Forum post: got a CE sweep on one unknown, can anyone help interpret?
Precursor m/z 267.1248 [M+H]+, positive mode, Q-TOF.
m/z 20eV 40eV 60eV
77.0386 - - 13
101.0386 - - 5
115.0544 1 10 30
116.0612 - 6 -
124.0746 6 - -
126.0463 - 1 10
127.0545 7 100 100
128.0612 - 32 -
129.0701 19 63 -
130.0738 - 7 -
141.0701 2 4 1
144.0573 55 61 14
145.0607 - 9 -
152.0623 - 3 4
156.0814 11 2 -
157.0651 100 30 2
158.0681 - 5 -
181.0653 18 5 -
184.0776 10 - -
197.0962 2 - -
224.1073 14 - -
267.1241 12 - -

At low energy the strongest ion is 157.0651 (C11H9O+), but at high energy 127.0545 (C10H7+) outgrows it.
Q: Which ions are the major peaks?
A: 157.0651 C11H9O+, 129.0701 C10H9+, 127.0545 C10H7+, 126.0463 C10H6+, 115.0544 C9H7+, 77.0386 C6H5+
Q: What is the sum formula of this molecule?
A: C15H14N4O
Q: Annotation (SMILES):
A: c1ccc2cc(OCc3nnnn3C3CC3)ccc2c1
